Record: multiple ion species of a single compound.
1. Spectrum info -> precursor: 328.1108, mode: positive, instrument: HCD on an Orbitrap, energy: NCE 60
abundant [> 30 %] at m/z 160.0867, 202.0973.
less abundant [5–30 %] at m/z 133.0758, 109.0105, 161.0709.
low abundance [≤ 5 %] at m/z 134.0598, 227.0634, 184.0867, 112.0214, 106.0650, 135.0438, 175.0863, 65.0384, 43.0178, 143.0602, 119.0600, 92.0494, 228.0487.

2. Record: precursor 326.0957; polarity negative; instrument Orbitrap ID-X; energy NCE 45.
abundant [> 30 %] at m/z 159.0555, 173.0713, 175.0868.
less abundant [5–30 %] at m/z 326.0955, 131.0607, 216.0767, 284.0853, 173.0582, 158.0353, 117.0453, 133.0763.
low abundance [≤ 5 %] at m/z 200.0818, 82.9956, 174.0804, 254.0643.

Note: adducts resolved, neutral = 327.1035 from 328.1108 as [M+H]+; 327.1030 from 326.0957 as [M-H]-.
Formula: C17H17N3O2S
Fragments: from the [M-H]- precursor, 216.0767 C11H10N3O2-, 175.0868 C10H11N2O-, 173.0713 C10H9N2O-, 159.0555 C9H7N2O-, 131.0607 C8H7N2-
Smiles: CC(=O)Nc1ccc(C2=NN(C(C)=O)C(c3cccs3)C2)cc1
